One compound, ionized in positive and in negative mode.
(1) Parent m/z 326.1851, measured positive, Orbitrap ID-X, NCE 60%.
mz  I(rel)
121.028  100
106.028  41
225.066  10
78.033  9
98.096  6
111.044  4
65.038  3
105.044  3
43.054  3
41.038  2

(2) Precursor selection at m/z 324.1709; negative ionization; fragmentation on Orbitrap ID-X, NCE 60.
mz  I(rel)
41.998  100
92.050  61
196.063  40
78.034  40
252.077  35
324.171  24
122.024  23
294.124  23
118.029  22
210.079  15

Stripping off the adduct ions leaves 325.1778 from 326.1851 as [M+H]+, 325.1782 from 324.1709 as [M-H]-.
Give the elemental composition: C19H23N3O2
Q: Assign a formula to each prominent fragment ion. from the [M+H]+ precursor, 225.066 C13H9N2O2+; 106.028 C6H4NO+; 98.096 C6H12N+; 78.033 C5H4N+
Candidate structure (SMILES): CCCN(CCC)C(=O)c1ccc(NC(=O)c2ccncc2)cc1
Name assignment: N-{4-[(dipropylamino)carbonyl]phenyl}isonicotinamide
